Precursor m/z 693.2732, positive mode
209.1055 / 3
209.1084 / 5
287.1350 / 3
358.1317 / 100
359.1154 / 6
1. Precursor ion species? [2M+Na]+
2. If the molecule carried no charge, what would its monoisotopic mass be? 335.1416
3. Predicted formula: C15H21N5O2S
4. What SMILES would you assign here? COC(=O)c1cn(C2CCN(Cc3sc(C)nc3C)CC2)nn1
5. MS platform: Bruker timsTOF Pro 2
6. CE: 40 eV
